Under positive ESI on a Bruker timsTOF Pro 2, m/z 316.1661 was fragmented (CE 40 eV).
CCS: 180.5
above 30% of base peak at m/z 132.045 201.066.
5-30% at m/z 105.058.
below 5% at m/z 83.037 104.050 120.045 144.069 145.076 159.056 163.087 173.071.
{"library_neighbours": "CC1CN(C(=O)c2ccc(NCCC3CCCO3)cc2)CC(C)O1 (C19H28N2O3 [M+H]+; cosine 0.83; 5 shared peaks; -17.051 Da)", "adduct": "[M+H]+", "formula": "C17H21N3O3", "groups": "amide, aniline nitrogen, benzene ring", "smiles": "CN(C(=O)c1ccc(NCc2ccon2)cc1)C1CCOCC1", "name": "N-methyl-N-(oxan-4-yl)-4-{[(1,2-oxazol-3-yl)methyl]amino}benzamide"}
